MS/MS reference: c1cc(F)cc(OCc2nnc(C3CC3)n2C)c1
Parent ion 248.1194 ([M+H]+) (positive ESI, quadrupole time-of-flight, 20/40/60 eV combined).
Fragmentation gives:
> 81.0455; 13
> 95.0612; 4
> 110.0718; 4 C5H8N3+
> 122.0719; 74
> 136.0874; 63 C7H10N3+
> 137.0953; 100
> 248.1200; 47 C13H15FN3O+
CCS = 158.7
